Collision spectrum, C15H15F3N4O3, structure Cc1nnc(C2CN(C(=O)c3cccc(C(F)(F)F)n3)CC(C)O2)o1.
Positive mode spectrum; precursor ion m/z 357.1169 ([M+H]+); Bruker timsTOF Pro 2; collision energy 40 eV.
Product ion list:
297.0980,40
273.0859,81
257.0654,74
231.0746,45
215.0446,91
213.0645,132
174.0169,449
173.0329,85
146.0218,1000
127.0506,106
110.0605,51
